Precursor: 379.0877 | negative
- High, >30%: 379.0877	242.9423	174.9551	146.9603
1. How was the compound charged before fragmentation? [M+Cl]-
2. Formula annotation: C18H20N2O3S
3. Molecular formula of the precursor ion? C18H20ClN2O3S-
4. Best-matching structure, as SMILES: COc1ccc(N2CC(CNC(=O)Cc3cccs3)CC2=O)cc1
5. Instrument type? Orbitrap ID-X
6. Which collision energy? NCE 15/20/60 merged
